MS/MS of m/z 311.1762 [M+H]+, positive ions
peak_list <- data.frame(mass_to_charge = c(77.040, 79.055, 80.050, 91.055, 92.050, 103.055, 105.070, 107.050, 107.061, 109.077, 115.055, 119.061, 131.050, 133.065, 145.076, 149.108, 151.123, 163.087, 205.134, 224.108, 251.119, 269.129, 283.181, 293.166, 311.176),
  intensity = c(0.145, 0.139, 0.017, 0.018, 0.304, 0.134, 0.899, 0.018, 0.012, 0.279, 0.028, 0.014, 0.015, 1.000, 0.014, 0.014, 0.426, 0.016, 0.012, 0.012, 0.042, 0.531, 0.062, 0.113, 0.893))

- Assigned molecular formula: C19H22N2O2
- Which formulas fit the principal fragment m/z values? 269.129 C16H17N2O2+; 151.123 C9H15N2+; 133.065 C9H9O+; 105.070 C8H9+; 92.050 C6H6N+
- Detected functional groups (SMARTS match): amide, benzene ring, pyridine
- Structure, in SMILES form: CC(C)N(Cc1ccccn1)C(=O)C1CCc2ccccc2O1
- MS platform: Bruker timsTOF Pro 2
- Collision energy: 20/40/60 eV combined
- CCS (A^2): 170.2
